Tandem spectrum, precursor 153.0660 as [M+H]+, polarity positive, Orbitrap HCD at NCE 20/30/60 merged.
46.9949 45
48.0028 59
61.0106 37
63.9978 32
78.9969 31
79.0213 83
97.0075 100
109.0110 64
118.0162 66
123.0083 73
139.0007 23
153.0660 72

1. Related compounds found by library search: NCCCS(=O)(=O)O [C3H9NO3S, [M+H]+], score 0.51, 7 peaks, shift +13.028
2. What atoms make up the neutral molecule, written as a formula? C7H8N2O2
3. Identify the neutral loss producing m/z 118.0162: CH7O
4. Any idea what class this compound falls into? Pyridinecarboxylic acids and derivatives
5. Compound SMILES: Cn1cc(C(N)=O)ccc1=O
6. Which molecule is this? N1-Methyl-2-pyridone-5-carboxamide
